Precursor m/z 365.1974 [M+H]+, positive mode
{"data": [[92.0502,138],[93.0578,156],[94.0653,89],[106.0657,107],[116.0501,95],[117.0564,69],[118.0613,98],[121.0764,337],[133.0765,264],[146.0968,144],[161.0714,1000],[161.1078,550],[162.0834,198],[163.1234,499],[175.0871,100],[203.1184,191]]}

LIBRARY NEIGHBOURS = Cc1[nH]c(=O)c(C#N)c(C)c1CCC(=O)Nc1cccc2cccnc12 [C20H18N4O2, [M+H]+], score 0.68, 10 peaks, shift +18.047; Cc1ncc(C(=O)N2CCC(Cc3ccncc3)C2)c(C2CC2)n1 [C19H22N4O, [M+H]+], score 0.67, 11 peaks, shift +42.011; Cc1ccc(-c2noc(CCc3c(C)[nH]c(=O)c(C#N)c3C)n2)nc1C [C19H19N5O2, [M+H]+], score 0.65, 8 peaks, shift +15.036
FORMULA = C21H24N4O2
SMILES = Cc1[nH]c(=O)c(C#N)c(C)c1CCC(=O)Nc1cccc(N2CCCC2)c1
NAME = 3-(5-cyano-2,4-dimethyl-6-oxo-1,6-dihydropyridin-3-yl)-N-[3-(pyrrolidin-1-yl)phenyl]propanamide
INSTRUMENT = Bruker timsTOF Pro 2
COLLISION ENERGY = 60 eV
CCS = 177.9
